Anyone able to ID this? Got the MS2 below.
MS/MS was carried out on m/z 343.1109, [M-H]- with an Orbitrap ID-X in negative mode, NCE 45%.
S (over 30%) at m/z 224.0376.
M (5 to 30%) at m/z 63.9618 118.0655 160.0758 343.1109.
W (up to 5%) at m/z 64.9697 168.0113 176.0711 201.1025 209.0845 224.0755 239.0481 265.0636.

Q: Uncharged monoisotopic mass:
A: 344.1195
Q: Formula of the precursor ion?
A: C18H19N2O3S-
Q: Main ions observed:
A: 224.0376 C10H10NO3S-; 160.0758 C10H10NO-; 118.0655 C8H8N-; 63.9618 O2S-
Q: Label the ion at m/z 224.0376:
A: C10H10NO3S-
Q: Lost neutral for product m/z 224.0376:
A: C8H9N
Q: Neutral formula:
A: C18H20N2O3S
Q: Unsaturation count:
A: 10
Q: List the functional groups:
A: amide, sulfonamide, benzene ring
Q: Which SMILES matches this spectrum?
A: CC(=O)N1CCc2cc(S(=O)(=O)NC(C)c3ccccc3)ccc21
Q: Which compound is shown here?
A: 1-acetyl-N-(1-phenylethyl)-5-indolinesulfonamide
